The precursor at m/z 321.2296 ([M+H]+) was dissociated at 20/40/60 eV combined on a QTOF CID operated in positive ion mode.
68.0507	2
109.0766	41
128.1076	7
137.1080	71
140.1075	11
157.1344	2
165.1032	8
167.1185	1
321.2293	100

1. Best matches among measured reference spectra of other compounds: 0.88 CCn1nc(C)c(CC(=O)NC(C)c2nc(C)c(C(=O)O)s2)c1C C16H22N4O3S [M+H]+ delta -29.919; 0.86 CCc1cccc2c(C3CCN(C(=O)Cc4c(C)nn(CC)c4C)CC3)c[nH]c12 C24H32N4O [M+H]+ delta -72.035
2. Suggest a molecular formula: C17H28N4O2
3. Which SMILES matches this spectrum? CCn1nc(C)c(CC(=O)NCC2CN(C3CC3)CCO2)c1C
